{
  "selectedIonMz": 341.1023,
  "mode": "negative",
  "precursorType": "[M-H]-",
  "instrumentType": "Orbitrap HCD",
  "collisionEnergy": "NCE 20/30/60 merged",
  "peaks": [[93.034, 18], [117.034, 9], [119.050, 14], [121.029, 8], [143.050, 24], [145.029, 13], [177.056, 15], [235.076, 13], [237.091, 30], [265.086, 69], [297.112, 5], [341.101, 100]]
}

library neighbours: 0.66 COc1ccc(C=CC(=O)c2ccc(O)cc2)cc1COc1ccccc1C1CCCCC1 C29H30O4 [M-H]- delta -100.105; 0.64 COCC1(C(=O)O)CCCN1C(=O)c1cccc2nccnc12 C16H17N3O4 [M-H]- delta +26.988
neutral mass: 342.1103
formula: C19H18O6
smiles: COC(=O)C1C(c2ccc(O)cc2)C(C(=O)O)C1c1ccc(O)cc1
